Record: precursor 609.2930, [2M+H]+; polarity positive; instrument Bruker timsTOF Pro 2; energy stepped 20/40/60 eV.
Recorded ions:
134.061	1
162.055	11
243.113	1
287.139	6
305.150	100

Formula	C16H20N2O4
Precursor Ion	C32H41N4O8+
Fragments	305.150 C16H21N2O4+; 287.139 C16H19N2O3+; 162.055 C9H8NO2+
Smiles	O=C(O)CC1CCN(C(=O)c2cc(C3CC3)[nH]c(=O)c2)CC1
Name	2-[1-(6-cyclopropyl-2-oxo-1,2-dihydropyridine-4-carbonyl)piperidin-4-yl]acetic acid
